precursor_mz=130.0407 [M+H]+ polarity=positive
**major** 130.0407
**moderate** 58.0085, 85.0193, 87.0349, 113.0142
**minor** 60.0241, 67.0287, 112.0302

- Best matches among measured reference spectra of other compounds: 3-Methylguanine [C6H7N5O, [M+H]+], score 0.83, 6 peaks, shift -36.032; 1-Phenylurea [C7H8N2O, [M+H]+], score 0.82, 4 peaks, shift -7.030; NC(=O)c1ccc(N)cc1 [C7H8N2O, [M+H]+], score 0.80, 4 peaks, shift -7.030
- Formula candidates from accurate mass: C4H4FN3O (-3.2 ppm)
- Formula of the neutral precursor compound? C4H4FN3O
- Translate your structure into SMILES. Nc1[nH]c(=O)ncc1F
- Compound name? 5-Fluorocytosine
- Which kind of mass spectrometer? Orbitrap ID-X
- CE: NCE 20/45/60 merged
